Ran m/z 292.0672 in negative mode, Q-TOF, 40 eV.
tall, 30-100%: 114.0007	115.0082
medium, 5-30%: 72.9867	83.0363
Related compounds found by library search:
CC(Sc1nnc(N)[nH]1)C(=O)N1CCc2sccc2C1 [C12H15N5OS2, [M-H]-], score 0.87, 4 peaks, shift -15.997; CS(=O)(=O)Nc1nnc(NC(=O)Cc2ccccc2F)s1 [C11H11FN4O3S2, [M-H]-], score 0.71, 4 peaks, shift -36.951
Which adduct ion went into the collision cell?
[M-H]-
What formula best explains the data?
C12H12FN5OS
Key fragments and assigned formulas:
115.0082 C2H3N4S-; 114.0007 C4H4NOS-; 83.0363 C2H3N4-
SMILES:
Nc1nnc(SC2CCN(c3ccccc3F)C2=O)[nH]1
